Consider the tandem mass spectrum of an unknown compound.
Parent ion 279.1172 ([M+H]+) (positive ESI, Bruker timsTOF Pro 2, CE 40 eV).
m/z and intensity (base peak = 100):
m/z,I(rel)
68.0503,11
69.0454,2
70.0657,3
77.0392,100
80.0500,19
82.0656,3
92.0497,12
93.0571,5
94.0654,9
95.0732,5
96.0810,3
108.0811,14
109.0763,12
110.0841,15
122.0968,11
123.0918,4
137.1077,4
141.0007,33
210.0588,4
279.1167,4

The [M+H]+ assignment implies a neutral mass of 279.1172 - 1.0073 = 278.1099 Da.
28 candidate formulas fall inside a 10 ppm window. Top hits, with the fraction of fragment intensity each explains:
C11H19FN2O3S -0.4 ppm, 55%
C9H13F3N6O -1.3 ppm, 43%
C12H12F2N6 +2.8 ppm, 45%
C14H18N2O2S +3.7 ppm, 57%
C7H18F3N4O2P -7.3 ppm, 54%
Scoring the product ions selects C14H18N2O2S (mass error +3.7 ppm, RDBE 7).
Product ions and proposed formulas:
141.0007 C6H5O2S+, loss of C8H14N2
110.0841 C6H10N2+, loss of C8H9O2S
109.0763 C6H9N2+, loss of C8H10O2S
108.0811 C7H10N+, loss of C7H9NO2S
92.0497 C6H6N+, loss of C8H13NO2S
80.0500 C5H6N+, loss of C9H13NO2S
77.0392 C6H5+, loss of C8H14N2O2S; phenyl
Fragment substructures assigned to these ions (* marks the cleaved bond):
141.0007 *S(=O)(=O)c1ccccc1
80.0500 *C(*)N1CC=CC1
77.0392 *c1ccccc1
The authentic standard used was 1-[1-(benzenesulfonyl)pyrrolidin-3-yl]-2,5-dihydro-1H-pyrrole, C14H18N2O2S, SMILES O=S(=O)(c1ccccc1)N1CCC(N2CC=CC2)C1.
